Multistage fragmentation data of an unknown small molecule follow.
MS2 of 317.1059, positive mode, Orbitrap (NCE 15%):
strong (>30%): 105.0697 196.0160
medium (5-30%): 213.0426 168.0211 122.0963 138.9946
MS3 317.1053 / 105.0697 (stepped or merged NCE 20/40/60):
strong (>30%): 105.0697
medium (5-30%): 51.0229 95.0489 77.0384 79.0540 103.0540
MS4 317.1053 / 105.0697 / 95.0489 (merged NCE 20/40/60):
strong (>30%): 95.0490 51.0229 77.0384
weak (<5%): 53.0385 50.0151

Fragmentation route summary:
C17H18ClN2O2+, minus C9H9ClN2O2 gives C8H9+
ADDUCT: [M+H]+
FORMULA: C17H17ClN2O2
SMILES: CC(NC(=O)CNC(=O)c1cccc(Cl)c1)c1ccccc1
